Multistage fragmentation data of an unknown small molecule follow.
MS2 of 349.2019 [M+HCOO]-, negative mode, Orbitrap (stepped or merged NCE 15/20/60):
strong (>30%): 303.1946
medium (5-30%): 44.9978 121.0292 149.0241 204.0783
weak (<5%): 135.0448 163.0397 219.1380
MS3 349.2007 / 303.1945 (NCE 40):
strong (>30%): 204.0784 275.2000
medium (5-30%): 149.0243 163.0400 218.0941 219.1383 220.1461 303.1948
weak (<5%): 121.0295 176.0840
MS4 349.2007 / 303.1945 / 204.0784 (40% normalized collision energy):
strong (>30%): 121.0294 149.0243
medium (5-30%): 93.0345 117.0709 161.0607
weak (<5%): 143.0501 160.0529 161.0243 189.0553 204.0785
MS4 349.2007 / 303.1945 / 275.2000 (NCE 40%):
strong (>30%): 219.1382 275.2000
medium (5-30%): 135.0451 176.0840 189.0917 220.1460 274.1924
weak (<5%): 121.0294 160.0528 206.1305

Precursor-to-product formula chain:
C20H29O5-, minus CH2O2 gives C19H27O3-, minus C7H15 gives C12H12O3-
C20H29O5-, minus CH2O2 gives C19H27O3-, minus CO gives C18H27O2-
formula: C19H28O3
smiles: CCCCCCCc1c(O)cc(CC=C(C)C)c(O)c1C=O
name: Flavoglaucin
main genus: Aspergillus
